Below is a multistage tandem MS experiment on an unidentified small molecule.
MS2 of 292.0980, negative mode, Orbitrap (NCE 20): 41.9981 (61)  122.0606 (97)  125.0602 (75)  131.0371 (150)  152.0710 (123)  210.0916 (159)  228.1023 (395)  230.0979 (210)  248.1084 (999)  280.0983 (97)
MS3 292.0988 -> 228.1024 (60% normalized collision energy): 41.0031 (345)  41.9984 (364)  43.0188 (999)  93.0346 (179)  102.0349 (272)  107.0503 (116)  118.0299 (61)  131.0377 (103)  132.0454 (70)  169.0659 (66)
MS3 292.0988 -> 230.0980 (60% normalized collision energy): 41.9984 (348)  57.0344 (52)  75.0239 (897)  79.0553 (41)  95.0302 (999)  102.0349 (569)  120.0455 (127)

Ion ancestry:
C15H15FNO4- -(CHFO2)-> C14H14NO2-
C15H15FNO4- -(CH2O3)-> C14H13FNO-
ADDUCT	[M-H]-
FORMULA	C15H16FNO4
NAME	2-(2-fluorophenyl)-2-({7-oxabicyclo[2.2.1]heptan-2-yl}formamido)acetic acid
SMILES	O=C(O)C(NC(=O)C1CC2CCC1O2)c1ccccc1F
